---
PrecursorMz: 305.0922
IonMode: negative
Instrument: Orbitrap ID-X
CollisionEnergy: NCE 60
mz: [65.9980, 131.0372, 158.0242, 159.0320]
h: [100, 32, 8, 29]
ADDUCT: [M-H]-
CANDIDATE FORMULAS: C8H20FN2O7P (+0.9 ppm), C13H23ClN2S2 (+1.2 ppm), C18H14N2O3 (-3.2 ppm), C11H19FN4OS2 (+3.4 ppm); 27 CHNOPSFCl formulas within 5 ppm
FORMULA: C18H14N2O3
RDBE: 13
SMILES: N#CC(=Cc1ccc(O)c(O)c1)C(=O)N1CCc2ccccc21
NAME: Tyrphostin AG 528
